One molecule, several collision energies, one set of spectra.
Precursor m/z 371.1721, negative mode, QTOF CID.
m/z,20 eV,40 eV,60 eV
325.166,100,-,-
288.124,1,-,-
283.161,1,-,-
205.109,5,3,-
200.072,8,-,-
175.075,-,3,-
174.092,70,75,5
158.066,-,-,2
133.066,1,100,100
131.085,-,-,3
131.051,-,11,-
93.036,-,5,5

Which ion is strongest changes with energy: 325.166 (C18H21N4O2-) at the low end, 133.066 (C9H9O-) at the high end.
1. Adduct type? [M+HCOO]-
2. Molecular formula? C18H22N4O2
3. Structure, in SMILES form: n1c(C)cc(CNC(=O)NC(C)c2oc3ccccc3c2C)n1C
